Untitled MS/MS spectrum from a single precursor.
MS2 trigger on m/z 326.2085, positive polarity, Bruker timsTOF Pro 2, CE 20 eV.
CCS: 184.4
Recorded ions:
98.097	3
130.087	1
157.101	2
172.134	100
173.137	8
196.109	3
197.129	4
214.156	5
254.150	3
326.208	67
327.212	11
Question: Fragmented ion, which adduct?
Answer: [M+H]+
Question: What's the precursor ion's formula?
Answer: C16H28N3O4+
Question: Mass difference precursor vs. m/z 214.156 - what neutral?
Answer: C6H8O2
Question: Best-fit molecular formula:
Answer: C16H27N3O4
Question: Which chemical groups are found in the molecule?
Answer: methoxy; tertiary amine; morpholine
Question: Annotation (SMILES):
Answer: n1c(CN2CC(COC)OC(C)(C)C2)noc1C1CCOCC1
Question: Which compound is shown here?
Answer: 6-(methoxymethyl)-2,2-dimethyl-4-{[5-(oxan-4-yl)-1,2,4-oxadiazol-3-yl]methyl}morpholine
